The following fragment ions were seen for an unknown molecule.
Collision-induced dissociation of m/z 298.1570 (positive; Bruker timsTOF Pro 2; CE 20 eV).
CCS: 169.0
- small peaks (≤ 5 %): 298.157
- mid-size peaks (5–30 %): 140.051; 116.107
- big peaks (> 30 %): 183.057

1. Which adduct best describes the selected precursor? [M+H]+
2. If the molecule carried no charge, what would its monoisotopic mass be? 297.1489
3. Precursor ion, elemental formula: C14H21FN3O3+
4. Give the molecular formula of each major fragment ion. 183.057 C8H8FN2O2+; 140.051 C7H7FNO+; 116.107 C6H14NO+
5. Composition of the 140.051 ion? C7H7FNO+
6. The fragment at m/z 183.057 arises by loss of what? C6H13NO
7. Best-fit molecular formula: C14H20FN3O3
8. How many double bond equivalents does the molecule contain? 6
9. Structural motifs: methoxy, urea, pyridine, aryl fluoride
10. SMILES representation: COc1ccnc(CNC(=O)N2CCCOC(C)C2)c1F
